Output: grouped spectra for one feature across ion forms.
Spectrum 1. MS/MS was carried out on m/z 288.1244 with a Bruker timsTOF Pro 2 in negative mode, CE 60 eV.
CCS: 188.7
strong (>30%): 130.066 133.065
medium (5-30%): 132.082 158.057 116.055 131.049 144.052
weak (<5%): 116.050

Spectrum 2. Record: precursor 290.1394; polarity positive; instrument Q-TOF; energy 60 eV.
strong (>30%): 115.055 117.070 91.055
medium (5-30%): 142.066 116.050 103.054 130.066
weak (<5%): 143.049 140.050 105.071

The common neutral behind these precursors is 289.1317 from 288.1244 as [M-H]-, 289.1321 from 290.1394 as [M+H]+.
Question: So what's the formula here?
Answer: C16H19NO4
Question: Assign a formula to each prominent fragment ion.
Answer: from the [M+H]+ precursor, 142.066 C10H8N+; 117.070 C9H9+; 116.050 C8H6N+; 115.055 C9H7+; 91.055 C7H7+
Question: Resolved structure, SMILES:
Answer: O=C(O)c1cccc2c1CCN(C(=O)C1CCCOC1)C2
